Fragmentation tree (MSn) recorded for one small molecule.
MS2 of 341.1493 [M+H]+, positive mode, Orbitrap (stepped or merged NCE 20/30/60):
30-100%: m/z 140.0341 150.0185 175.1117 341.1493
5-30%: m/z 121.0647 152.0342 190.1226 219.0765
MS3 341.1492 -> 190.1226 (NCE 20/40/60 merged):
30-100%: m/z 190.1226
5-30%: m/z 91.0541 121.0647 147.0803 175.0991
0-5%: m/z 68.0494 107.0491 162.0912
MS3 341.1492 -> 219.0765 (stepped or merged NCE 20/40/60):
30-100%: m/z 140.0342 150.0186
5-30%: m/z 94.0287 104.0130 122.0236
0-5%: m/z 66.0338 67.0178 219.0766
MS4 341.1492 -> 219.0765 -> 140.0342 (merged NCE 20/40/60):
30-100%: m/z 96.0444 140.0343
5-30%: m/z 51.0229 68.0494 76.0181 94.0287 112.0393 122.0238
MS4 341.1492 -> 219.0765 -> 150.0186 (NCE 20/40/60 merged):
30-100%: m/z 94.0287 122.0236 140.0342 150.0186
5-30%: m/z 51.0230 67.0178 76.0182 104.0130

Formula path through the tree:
C19H21N2O4+ -(C7H5NO3)-> C12H16NO+
C19H21N2O4+ -(C8H10O)-> C11H11N2O3+ -(C4H7N)-> C7H4NO3+
1. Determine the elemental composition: C19H20N2O4
2. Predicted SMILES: c1(CC2CCCN2C(=O)c2cncc(C(=O)O)c2)cccc(OC)c1
